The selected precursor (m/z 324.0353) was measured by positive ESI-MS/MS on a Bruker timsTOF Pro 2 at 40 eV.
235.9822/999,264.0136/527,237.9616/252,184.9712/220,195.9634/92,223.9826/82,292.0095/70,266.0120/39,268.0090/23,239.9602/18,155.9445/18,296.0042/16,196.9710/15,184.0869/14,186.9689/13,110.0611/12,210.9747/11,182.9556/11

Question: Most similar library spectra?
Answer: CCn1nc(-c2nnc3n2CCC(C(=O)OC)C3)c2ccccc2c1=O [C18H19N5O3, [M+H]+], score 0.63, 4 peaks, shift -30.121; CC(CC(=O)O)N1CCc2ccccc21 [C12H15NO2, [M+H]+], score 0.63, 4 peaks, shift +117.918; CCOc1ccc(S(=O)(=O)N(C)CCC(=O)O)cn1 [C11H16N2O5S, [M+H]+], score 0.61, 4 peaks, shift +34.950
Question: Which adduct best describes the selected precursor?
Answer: [M+H]+
Question: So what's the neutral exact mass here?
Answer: 323.0269
Question: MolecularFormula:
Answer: C13H14BrN3O2
Question: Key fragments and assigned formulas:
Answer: 292.0095 C12H11BrN3O+, 264.0136 C11H11BrN3+, 237.9616 C8H5BrN3O+, 235.9822 C9H7BrN3+, 223.9826 C8H7BrN3+, 195.9634 C7H5BrN2+
Question: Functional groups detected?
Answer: amide, methoxy, pyridine, imidazole, aryl bromide
Question: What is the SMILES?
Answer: COC1(C(=O)Nc2cnc3c(Br)cccn23)CCC1
